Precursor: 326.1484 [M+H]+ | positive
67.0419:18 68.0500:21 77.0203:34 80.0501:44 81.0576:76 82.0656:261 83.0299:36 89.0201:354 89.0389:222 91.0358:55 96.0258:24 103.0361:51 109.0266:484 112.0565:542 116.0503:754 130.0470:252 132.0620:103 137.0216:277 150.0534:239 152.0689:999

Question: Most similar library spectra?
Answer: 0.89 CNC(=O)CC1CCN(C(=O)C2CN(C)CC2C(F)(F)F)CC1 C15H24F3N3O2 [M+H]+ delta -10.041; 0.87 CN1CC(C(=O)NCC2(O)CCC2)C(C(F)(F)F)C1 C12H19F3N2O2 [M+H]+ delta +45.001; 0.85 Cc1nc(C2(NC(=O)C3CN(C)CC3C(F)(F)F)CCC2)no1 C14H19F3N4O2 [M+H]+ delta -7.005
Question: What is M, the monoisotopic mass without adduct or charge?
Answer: 325.1402
Question: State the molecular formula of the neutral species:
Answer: C16H18F3N3O
Question: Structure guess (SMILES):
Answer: CN1CC(C(=O)N(C)Cc2cccc(C#N)c2)C(C(F)(F)F)C1
Question: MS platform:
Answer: Bruker timsTOF Pro 2
Question: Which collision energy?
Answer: 60 eV
Question: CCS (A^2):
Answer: 173.1
